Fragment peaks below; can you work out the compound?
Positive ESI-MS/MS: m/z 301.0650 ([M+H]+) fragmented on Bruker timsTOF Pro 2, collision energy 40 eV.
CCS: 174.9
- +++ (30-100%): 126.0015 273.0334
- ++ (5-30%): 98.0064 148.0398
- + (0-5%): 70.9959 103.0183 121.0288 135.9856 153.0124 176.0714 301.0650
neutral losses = C2H4 (ethylene) to 273.0334
formula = C15H12N2O3S
smiles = CCOC(=O)c1ccc(Oc2ncnc3ccsc23)cc1
